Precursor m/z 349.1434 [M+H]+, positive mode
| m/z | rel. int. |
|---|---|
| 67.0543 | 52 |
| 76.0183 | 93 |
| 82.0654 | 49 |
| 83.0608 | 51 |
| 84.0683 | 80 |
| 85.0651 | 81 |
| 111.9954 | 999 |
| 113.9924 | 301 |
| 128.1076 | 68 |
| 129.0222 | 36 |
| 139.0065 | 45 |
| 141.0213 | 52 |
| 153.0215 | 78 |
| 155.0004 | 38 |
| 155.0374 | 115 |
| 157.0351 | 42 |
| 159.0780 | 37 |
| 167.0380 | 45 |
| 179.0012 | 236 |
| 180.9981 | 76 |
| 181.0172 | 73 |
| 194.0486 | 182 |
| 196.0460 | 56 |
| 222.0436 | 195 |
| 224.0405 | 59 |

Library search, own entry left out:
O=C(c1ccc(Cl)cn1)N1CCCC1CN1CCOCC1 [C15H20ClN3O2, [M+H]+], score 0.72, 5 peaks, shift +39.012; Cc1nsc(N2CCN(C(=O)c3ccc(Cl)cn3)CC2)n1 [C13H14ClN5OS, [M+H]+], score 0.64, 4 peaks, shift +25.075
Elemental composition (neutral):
C17H21ClN4O2
What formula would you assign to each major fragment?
222.0436 C10H9ClN3O+, 194.0486 C9H9ClN3+, 179.0012 C8H4ClN2O+, 85.0651 C5H9O+, 84.0683 C4H8N2+
Annotation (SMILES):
O=c1cc(N2CCN(CC3CCCO3)CC2)nc2ccc(Cl)cn12
Instrument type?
Bruker timsTOF Pro 2
Energy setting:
60 eV
CCS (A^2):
188.8
